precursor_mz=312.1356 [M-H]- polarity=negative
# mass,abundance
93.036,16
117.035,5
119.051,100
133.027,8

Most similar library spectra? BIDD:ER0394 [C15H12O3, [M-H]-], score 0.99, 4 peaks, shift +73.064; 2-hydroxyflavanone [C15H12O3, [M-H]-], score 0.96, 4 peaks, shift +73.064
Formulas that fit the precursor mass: C8H21FN7O3P (+0.4 ppm), C17H19N3O3 (+0.8 ppm), C17H22ClF2N (+6.4 ppm); 36 CHNOPSFCl formulas within 10 ppm
What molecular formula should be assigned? C17H19N3O3
What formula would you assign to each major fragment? 119.051 C8H7O-, 117.035 C8H5O-, 93.036 C6H5O-
Sum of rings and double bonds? 10
Structure, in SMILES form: c1cccc2c1C(C(=O)NC1CCOC1c1cnn(C)c1)CO2
MS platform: Bruker timsTOF Pro 2
Which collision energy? 60 eV
Collision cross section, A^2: 175.8
